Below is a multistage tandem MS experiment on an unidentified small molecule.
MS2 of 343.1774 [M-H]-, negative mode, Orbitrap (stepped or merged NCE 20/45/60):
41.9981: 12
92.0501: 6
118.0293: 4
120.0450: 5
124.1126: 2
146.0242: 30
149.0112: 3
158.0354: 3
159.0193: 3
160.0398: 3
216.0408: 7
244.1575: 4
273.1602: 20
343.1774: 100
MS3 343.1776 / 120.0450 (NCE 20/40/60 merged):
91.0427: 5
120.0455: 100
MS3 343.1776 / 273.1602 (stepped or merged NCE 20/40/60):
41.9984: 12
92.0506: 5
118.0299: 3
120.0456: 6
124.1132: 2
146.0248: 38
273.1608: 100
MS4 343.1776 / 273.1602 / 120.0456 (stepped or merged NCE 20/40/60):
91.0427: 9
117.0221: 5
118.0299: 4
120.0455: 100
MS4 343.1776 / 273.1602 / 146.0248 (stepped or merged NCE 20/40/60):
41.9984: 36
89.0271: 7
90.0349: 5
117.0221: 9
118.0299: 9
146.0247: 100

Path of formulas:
C18H23N4O3-, minus C11H17N3O2 gives C7H6NO-
C18H23N4O3-, minus C2H2N2O gives C16H21N2O2-, minus C9H15NO gives C7H6NO-
C18H23N4O3-, minus C2H2N2O gives C16H21N2O2-, minus C8H17N gives C8H4NO2-
{"formula": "C18H24N4O3", "smiles": "CC1CCN(C(=O)Nc2ccc(C3=NNC(=O)CO3)cc2)CC1(C)C"}
